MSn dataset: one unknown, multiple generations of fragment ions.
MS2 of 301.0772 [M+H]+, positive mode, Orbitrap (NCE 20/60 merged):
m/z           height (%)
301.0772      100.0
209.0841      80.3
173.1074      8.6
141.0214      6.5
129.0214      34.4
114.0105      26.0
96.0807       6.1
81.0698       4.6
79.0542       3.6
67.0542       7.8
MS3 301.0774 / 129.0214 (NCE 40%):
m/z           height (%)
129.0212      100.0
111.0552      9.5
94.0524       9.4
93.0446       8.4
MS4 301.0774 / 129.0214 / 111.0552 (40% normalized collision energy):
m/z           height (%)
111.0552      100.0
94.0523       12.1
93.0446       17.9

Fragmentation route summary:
C13H18ClN2O2S+, minus C8H12O2S gives C5H6ClN2+
What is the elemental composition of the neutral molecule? C13H17ClN2O2S
Best-matching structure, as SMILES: O=S1(=O)CCC2(CCCN(c3ccncc3Cl)C2)C1
